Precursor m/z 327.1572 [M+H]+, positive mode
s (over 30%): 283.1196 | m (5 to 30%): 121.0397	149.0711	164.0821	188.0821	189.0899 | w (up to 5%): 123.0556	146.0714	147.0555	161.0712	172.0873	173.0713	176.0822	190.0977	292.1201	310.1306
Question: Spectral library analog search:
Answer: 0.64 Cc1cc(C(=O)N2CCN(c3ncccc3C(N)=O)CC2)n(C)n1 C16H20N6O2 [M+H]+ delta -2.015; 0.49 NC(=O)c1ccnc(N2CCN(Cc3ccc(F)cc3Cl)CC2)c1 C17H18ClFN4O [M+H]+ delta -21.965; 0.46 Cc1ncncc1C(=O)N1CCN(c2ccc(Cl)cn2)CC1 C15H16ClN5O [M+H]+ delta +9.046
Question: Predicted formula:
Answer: C16H18N6O2
Question: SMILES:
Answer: Cc1ncncc1C(=O)N1CCN(c2ncccc2C(N)=O)CC1
Question: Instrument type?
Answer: Orbitrap ID-X
Question: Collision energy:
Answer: 30% (normalized)
